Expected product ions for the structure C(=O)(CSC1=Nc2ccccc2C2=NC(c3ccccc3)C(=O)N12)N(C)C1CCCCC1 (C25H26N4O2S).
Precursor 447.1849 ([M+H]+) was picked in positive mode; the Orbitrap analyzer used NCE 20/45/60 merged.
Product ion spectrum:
44.0493 55 C2H6N+
55.0539 55 C4H7+
83.0851 80 C6H11+
112.1116 128 C7H14N+
126.1273 80 C8H16N+
161.0165 49
170.0997 44 C9H16NS+
175.0321 70 C9H7N2S+
234.1023 48 C15H12N3+
262.0974 100 C16H12N3O+
273.0898 46
274.0976 42
278.0749 102 C16H12N3S+
306.0697 261 C17H12N3OS+
334.0644 192 C18H12N3O2S+
447.1844 999 C25H27N4O2S+
